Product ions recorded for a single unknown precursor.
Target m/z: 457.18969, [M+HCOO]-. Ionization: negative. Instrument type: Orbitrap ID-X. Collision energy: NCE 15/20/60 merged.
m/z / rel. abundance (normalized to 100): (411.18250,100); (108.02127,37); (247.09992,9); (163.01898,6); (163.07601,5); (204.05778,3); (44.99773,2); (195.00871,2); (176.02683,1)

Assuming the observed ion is [M+HCOO]-, M is 457.18969 - 44.9982 = 412.1915 Da.
Taking C24H29ClN2O2 from the 54 candidates at 5 ppm (-0.7 ppm error, RDBE 11).
Consistent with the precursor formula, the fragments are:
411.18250 C24H28ClN2O2-, loss of formic acid from the adduct (CH2O2)
247.09992 C14H16ClN2-, loss of C11H14O4
204.05778 C12H11ClN-, loss of C13H19NO4
163.07601 C10H11O2-, loss of C15H19ClN2O2
Result: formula C24H29ClN2O2, SMILES CC(C)(Cc1c[nH]c2ccc(Cl)cc12)NCCOc1ccccc1OCC1CC1
